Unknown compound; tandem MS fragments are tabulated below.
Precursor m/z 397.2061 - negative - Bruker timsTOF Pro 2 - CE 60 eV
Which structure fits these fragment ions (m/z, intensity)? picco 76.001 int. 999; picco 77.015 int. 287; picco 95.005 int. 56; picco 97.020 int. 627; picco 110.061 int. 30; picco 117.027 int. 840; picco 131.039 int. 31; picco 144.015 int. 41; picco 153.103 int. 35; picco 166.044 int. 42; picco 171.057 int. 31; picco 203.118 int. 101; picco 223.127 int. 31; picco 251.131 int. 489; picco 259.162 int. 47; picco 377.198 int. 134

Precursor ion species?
[M-H]-
What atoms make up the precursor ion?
C19H27F2N4O3-
So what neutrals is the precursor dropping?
FH (hydrogen fluoride) to 377.198
Which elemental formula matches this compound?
C19H28F2N4O3
Functional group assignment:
amide, methoxy, piperidine, pyrazole
Can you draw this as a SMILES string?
CCC1CN(C(=O)CC2(OC)CCC2)CCC1NC(=O)c1cc(C(F)F)[nH]n1
